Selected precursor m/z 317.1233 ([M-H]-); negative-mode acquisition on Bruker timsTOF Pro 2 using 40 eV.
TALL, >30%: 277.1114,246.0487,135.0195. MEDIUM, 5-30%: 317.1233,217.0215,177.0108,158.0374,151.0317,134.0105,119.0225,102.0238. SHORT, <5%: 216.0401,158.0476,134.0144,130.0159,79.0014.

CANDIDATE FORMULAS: C13H17F3N4O2 (+0.7 ppm), C14H22O8 (-2.8 ppm), C8H24ClN6O3P (-9.5 ppm); 48 CHNOPSFCl formulas within 10 ppm
FORMULA: C13H17F3N4O2
PRECURSOR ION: C13H16F3N4O2-
SMILES: CN(C)C1CN(C(=O)Nc2ccnc(OCC(F)(F)F)c2)C1
NAME: 3-(dimethylamino)-N-[2-(2,2,2-trifluoroethoxy)pyridin-4-yl]azetidine-1-carboxamide
